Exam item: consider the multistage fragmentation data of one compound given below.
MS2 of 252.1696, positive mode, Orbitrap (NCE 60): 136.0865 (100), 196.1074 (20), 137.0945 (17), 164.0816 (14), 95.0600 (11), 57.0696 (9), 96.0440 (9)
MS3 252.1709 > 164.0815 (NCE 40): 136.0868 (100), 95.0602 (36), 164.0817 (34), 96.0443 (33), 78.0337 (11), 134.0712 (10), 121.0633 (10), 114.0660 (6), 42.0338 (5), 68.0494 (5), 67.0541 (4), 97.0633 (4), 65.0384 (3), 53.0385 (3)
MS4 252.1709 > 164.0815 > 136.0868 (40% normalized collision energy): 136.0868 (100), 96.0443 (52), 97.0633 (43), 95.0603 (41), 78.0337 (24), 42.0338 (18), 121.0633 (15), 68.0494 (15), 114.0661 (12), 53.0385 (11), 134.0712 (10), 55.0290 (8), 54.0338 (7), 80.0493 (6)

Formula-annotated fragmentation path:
C13H22N3O2+ -(C5H12O)-> C8H10N3O+ -(CO)-> C7H10N3+
Q: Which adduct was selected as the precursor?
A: [M+H]+
Q: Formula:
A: C13H21N3O2
Q: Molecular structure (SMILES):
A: COC(=O)C1CCc2nnc(CC(C)(C)C)n2C1
